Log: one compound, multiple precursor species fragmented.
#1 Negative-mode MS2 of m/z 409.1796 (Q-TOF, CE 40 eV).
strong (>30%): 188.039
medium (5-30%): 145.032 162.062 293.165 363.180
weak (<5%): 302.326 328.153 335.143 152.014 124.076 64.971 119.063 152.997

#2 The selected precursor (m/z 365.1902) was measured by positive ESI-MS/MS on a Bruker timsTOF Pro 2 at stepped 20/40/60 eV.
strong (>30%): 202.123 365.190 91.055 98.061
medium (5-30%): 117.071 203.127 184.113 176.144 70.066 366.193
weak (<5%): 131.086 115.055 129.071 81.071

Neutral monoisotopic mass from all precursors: 364.1814 from 409.1796 as [M+HCOO]-, 364.1829 from 365.1902 as [M+H]+.
Q: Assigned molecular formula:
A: C19H28N2O3S
Q: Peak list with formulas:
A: from the [M+H]+ precursor, 202.123 C13H16NO+, 184.113 C13H14N+, 117.071 C9H9+, 98.061 C5H8NO+, 91.055 C7H7+
Q: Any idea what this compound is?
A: N-[(1,1-dioxo-1lambda6-thian-4-yl)methyl]-2-(2-phenylethyl)pyrrolidine-1-carboxamide
Q: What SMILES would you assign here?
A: O=C(NCC1CCS(=O)(=O)CC1)N1CCCC1CCc1ccccc1
